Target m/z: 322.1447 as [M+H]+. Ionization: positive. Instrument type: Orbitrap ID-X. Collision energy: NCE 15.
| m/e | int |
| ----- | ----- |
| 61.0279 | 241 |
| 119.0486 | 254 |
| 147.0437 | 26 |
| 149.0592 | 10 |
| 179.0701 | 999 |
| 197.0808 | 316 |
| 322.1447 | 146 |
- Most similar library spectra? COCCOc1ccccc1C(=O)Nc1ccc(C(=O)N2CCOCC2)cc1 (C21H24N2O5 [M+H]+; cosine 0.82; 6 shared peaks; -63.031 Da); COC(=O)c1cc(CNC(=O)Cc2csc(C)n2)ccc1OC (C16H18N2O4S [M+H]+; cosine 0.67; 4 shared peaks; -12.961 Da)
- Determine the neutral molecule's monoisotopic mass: 321.1365
- Elemental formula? C20H19NO3
- Which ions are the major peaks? 179.0701 C10H11O3+, 119.0486 C8H7O+, 61.0279 C2H5O2+
- Rings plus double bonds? 12
- Assigned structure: C(COC)Oc1ccccc1C(=O)Nc1cccc2ccccc12
